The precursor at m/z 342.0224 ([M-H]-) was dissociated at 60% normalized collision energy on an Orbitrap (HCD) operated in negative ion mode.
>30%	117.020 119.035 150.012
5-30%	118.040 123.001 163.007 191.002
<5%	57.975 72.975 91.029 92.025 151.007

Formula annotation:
C13H9N7OS2
Structure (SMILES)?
O=C(CSc1ncnc2nc[nH]c12)Nc1cccc2nsnc12
